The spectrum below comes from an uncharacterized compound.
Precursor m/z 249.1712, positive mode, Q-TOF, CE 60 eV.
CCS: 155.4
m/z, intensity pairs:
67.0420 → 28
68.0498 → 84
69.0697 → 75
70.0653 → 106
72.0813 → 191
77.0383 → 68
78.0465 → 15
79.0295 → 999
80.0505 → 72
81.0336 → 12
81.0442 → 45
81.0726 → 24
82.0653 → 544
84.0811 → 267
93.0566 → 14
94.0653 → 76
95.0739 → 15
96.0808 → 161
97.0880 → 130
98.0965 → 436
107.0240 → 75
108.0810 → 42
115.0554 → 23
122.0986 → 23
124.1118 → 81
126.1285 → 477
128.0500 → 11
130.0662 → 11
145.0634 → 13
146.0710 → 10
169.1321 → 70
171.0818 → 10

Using [M+H]+, the arithmetic 249.1712 - 1.0073 gives 248.1639 Da for M.
Q: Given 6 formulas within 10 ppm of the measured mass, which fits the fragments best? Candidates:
C13H20N4O +0.9 ppm, 98%
C10H21FN4O2 -3.7 ppm, 67%
C11H25N2O2P -5.8 ppm, 64%
C12H25ClN2O -6.5 ppm, 40%
The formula C13H20N4O best accounts for the observed fragments, at +0.9 ppm and RDBE 6.
Top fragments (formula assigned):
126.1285 C8H16N+, loss of C5H5N3O
98.0965 C6H12N+, loss of C7H9N3O
84.0811 C5H10N+, loss of C8H11N3O; tetrahydropyridinium (piperidine type)
82.0653 C5H8N+, loss of C8H13N3O
79.0295 C4H3N2+, loss of C9H18N2O
Candidate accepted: CCN1CCC(CNC(=O)c2cnccn2)CC1, C13H20N4O.
